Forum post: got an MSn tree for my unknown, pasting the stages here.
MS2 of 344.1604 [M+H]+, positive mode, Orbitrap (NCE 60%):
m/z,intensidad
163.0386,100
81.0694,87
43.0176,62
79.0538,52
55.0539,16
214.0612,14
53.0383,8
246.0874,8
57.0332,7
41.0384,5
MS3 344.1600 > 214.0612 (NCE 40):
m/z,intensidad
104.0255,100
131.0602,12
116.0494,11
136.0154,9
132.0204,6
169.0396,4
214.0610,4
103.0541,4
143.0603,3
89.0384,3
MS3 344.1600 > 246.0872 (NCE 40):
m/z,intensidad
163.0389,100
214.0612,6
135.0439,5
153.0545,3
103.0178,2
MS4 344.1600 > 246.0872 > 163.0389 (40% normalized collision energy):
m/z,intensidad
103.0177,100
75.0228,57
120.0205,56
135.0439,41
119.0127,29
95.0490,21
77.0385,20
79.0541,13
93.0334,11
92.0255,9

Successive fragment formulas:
C18H22N3O4+ -(C7H14O2)-> C11H8N3O2+
C18H22N3O4+ -(C6H10O)-> C12H12N3O3+ -(C3H5N3)-> C9H7O3+
Formula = C18H21N3O4
Smiles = COC(=O)c1ccc(C(=O)Nc2cnn(CC3CCCCO3)c2)cc1
